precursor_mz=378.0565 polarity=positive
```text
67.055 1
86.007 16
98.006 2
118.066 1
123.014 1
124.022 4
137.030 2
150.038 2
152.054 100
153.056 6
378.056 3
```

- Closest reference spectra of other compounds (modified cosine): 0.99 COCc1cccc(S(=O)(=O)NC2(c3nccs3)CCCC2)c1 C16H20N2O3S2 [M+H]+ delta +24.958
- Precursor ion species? [M+H]+
- Which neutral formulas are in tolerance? C14H14F3N3O2S2 (+3.4 ppm), C18H9FN5O2P (+3.8 ppm), C16H13ClFN5OS (-5.6 ppm), C21H12FNO3S (-7.9 ppm); 157 CHNOPSFCl formulas within 10 ppm
- Empirical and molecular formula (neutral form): C14H14F3N3O2S2
- Moieties: sulfonamide, pyridine, thiazole, trifluoromethyl
- Structure, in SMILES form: O=S(=O)(NC1(c2nccs2)CCCC1)c1ccc(C(F)(F)F)nc1
- Instrument: Bruker timsTOF Pro 2
- CE: 20/40/60 eV combined
